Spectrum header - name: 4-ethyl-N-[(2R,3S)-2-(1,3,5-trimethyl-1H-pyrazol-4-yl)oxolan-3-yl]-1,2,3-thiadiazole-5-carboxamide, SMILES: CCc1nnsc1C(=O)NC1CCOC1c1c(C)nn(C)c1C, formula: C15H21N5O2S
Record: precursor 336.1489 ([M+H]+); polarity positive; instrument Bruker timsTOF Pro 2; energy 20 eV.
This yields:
#1 111.0922 = 26.7 <C6H11N2+>
#2 113.0062 = 11.6
#3 123.0921 = 9.8 <C7H11N2+>
#4 170.0643 = 100.0
#5 196.1452 = 7.0 <C10H18N3O+>
#6 198.0589 = 37.8
#7 290.1329 = 7.5
#8 308.1436 = 21.3
